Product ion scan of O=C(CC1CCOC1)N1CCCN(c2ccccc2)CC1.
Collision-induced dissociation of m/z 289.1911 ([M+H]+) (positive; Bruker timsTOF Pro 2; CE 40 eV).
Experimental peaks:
HIGH [>30%]	69.034 / 106.066 / 120.081 / 132.081 / 134.097 / 149.108 / 175.124 / 177.139
CCS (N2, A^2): 162.9
